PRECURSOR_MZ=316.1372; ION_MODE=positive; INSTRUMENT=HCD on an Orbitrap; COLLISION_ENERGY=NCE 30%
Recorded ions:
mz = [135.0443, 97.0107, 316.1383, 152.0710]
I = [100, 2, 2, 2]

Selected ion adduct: [M+H]+. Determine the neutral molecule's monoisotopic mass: 315.1293. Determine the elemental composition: C18H21NO2S. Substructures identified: amide, methoxy, benzene ring, thiophene. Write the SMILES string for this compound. COc1ccccc1C(=O)NCC1(c2ccsc2)CCCC1.
